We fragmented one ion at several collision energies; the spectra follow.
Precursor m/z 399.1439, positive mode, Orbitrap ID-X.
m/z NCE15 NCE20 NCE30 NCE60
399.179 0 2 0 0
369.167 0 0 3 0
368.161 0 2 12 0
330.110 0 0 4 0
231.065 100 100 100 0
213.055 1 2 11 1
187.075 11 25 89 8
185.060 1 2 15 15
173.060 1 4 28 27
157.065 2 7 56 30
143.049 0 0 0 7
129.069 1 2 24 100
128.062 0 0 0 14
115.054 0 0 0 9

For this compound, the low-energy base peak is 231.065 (C13H11O4+) and the high-energy base peak is 129.069 (C10H9+).
Which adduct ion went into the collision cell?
[M+H]+
Predicted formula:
C22H22O7
Chemical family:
Lignan lactones
Where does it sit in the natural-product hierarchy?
Shikimates and Phenylpropanoids / Lignans
Any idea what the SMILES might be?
COc1cc(C2c3cc4c(cc3CC3COC(=O)C32)OCO4)cc(OC)c1OC
What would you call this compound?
Deoxypodophyllotoxin
What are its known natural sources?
Anthriscus sylvestris, Podophyllum peltatum, Sinopodophyllum hexandrum, Hernandia ovigera and others
